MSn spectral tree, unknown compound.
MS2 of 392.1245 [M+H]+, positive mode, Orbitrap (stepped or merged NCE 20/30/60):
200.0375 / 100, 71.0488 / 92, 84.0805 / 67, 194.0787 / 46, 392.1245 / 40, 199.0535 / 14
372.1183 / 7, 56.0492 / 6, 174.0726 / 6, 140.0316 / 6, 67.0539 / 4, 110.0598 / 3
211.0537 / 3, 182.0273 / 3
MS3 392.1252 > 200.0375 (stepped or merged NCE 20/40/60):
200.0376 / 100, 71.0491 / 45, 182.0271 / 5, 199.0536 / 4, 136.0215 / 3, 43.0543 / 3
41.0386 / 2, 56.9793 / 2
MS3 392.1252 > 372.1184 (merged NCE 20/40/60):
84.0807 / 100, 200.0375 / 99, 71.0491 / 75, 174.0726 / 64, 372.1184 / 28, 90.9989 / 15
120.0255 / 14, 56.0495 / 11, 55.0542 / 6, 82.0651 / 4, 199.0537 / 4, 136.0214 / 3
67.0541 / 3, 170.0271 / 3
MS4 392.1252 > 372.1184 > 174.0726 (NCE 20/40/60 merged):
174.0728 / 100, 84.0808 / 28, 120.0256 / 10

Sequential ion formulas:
C16H21F3N3O3S+ -(FH)-> C16H20F2N3O3S+ -(C8H10N2O2S)-> C8H10F2NO+
formula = C16H20F3N3O3S
smiles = O=C(NC1CCN(C(=O)CC(F)(F)F)CC1)c1csc(C2CCCO2)n1
